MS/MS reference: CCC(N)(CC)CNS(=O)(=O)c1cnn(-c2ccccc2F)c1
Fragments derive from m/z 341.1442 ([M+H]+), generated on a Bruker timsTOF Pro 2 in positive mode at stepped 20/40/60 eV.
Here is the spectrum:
abundant (above 30% of base peak): m/z 324.1187	225.0134	122.0406	133.0453
less abundant (5-30%): m/z 254.0404	242.0405	161.0517	95.0298	163.0672	341.1447	162.0592
